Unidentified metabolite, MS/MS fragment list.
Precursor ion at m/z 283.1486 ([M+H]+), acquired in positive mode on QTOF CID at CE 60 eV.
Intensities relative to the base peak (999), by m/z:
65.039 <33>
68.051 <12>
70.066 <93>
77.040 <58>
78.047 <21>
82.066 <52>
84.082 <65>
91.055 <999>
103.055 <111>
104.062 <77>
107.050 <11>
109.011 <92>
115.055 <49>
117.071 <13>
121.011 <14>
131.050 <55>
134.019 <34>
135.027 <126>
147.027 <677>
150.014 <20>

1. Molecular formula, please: C14H22N2O2S
2. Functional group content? primary amine, sulfonamide, benzene ring, pyrrolidine
3. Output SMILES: CC(C)c1ccccc1S(=O)(=O)N1CCCC1CN
